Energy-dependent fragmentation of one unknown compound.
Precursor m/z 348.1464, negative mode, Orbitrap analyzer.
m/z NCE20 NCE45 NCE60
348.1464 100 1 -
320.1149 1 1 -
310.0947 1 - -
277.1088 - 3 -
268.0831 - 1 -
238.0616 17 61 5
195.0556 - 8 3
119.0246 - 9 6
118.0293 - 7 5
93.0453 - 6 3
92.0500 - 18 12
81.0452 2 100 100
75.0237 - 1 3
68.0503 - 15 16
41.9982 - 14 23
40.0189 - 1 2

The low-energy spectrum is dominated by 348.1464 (C19H18N5O2-), the high-energy spectrum by 81.0452 (C4H5N2-).
Precursor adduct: [M-H]-
Main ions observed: 238.0616 C13H8N3O2-, 92.0500 C6H6N-, 81.0452 C4H5N2-, 41.9982 CNO-
Assigned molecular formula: C19H19N5O2
SMILES: CCn1nc(C)cc1C(=O)Nc1cccc(C(=O)Nc2ccccn2)c1
